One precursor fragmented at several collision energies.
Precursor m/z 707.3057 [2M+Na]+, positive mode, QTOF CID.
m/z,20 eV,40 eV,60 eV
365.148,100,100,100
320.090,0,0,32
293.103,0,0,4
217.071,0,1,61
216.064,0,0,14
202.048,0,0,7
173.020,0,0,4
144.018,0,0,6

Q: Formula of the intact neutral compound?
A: C19H22N2O4
Q: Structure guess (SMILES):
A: COc1cccc(C(=O)N(C)C)c1OCC(=O)Nc1ccc(C)cc1
Q: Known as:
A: 3-methoxy-N,N-dimethyl-2-{[(4-methylphenyl)carbamoyl]methoxy}benzamide
